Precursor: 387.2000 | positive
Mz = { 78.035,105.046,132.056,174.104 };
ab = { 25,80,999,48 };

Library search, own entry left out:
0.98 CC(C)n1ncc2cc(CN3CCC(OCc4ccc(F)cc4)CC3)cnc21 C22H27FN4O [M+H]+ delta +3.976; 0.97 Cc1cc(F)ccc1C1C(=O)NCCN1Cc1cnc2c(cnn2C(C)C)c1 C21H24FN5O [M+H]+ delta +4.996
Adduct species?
[M+H]+
Which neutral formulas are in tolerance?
C21H24F2N4O (+2.3 ppm), C11H25F3N10S (-2.4 ppm), C19H30O8 (-3.5 ppm), C18H28F2N4OS (-6.4 ppm), C20H26N4O4 (-6.9 ppm); 80 CHNOPSFCl formulas within 10 ppm
Elemental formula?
C21H24F2N4O
Hydrogen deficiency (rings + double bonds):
11
SMILES:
CC(C)n1ncc2cc(CN3CCC(Oc4ccc(F)cc4F)CC3)cnc21
Which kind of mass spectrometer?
Bruker timsTOF Pro 2
Which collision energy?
60 eV
Collision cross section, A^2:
201.5
